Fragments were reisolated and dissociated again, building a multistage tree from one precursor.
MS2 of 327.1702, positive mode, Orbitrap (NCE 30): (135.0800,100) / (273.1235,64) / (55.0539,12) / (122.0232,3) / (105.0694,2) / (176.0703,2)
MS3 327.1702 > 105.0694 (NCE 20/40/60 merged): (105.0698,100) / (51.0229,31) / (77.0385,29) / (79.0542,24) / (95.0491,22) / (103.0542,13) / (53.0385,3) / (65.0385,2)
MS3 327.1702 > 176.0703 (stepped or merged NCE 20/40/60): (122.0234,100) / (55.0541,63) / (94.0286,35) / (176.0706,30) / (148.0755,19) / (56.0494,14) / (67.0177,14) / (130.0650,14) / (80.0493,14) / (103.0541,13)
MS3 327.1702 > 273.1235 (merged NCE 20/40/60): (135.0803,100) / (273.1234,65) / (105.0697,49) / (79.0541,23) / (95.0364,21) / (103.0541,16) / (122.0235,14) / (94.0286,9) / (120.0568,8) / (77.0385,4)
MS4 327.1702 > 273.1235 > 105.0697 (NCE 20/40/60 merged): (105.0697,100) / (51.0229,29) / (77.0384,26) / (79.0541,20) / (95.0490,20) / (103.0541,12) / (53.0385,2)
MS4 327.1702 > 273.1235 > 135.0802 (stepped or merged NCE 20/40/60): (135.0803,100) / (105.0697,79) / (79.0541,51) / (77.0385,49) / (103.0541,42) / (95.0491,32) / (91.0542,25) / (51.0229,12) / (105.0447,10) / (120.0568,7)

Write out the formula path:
C19H23N2O3+ -(C11H14N2O3)-> C8H9+
C19H23N2O3+ -(C9H13NO)-> C10H10NO2+
C19H23N2O3+ -(C4H6)-> C15H17N2O3+ -(C7H8N2O3)-> C8H9+
C19H23N2O3+ -(C4H6)-> C15H17N2O3+ -(C6H6N2O2)-> C9H11O+
adduct: [M+H]+
formula: C19H22N2O3
smiles: c1(OC)ccccc1CCNC(=O)c1ccnc(OCC2CC2)c1
name: 2-(cyclopropylmethoxy)-N-[2-(2-methoxyphenyl)ethyl]pyridine-4-carboxamide
